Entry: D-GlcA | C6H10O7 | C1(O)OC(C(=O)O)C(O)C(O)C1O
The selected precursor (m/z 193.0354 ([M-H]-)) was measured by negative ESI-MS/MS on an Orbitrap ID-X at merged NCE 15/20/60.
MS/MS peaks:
59.0134   83% <C2H3O2->
71.0134   30% <C3H3O2->
72.9927   77% <C2HO3->
73.0290   27% <C3H5O2->
85.0291   46% <C4H5O2->
89.0240   42% <C3H5O3->
101.0240   31% <C4H5O3->
103.0033   47% <C3H3O4->
113.0240   100% <C5H5O3->
131.0345   35% <C5H7O4->
193.0347   56% <C6H9O7->
